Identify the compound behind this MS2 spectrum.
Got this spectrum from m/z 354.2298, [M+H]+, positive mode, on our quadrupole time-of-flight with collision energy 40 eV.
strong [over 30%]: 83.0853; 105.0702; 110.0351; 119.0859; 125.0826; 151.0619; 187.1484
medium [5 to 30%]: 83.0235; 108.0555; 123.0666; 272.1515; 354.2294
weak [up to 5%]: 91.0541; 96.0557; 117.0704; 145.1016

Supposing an [M+H]+ ion, M works out to 354.2298 - 1.0073 = 353.2225 Da.
Mass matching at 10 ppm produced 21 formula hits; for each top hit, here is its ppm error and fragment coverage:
C17H28FN5O2 -0.5 ppm, 82%
C20H27N5O +2.7 ppm, 87%
C17H31N5OS -6.8 ppm, 82%
Taking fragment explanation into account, C20H27N5O ranks highest (+2.7 ppm; RDBE 10).
Identify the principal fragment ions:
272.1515 C14H18N5O+, loss of C6H10
187.1484 C14H19+, loss of C6H9N5O
151.0619 C6H7N4O+, loss of C14H21N
125.0826 C5H9N4+, loss of C15H19NO
119.0859 C9H11+, loss of C11H17N5O
105.0702 C8H9+, loss of C12H19N5O
83.0853 C6H11+, loss of C14H17N5O
Observed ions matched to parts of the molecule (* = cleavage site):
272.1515 *c1ccc(CCNC(=O)N2CCn3ncnc3C2)cc1
187.1484 *CCc1ccc(C2CCCCC2)cc1
151.0619 *C(=O)N1CCn2ncnc2C1
125.0826 *N1CCn2ncnc2C1
Confirmed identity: N-[2-(4-cyclohexylphenyl)ethyl]-5H,6H,7H,8H-[1,2,4]triazolo[1,5-a]pyrazine-7-carboxamide, C20H27N5O, O=C(NCCc1ccc(C2CCCCC2)cc1)N1CCn2ncnc2C1
